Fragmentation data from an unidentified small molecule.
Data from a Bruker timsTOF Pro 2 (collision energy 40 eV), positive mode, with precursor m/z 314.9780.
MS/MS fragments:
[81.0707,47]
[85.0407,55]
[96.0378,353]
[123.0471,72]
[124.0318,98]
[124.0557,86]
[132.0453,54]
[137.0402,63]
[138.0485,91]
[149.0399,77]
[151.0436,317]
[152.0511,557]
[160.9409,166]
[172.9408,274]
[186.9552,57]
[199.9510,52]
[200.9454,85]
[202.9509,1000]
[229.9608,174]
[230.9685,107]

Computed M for [M+H-CH3OH]+: 314.9780 + 31.0189 = 345.9969
The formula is C12H12BrFN2O4 (+1.4 ppm, RDBE 7).
Proposed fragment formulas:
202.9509 C7H5BrFO+, loss of C4H4N2O2
172.9408 C6H3BrF+, loss of C5H6N2O3
160.9409 C5H3BrF+, loss of C6H6N2O3
124.0318 C7H5FO+, loss of C4H4BrN2O2
96.0378 C6H5F+, loss of C5H4BrN2O3
Q: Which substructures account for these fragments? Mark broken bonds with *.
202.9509 *COc1cc(F)cc(Br)c1
172.9408 *c1cc(F)cc(Br)c1
124.0318 *COc1cc(*)cc(F)c1
96.0378 *c1cc(*)cc(F)c1
Compound: COCc1nn(CCOc2cc(F)cc(Br)c2)c(=O)o1; Formula: C12H12BrFN2O4
